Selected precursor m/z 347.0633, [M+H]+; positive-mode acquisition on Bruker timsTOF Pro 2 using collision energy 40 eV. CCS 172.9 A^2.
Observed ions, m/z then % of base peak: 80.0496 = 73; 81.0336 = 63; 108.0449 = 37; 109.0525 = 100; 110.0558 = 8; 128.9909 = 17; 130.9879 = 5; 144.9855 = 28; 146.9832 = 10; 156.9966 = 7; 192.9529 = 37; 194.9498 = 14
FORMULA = C14H16ClFN2O3S
SMILES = CN(C)C(CNS(=O)(=O)c1ccc(Cl)cc1F)c1ccco1
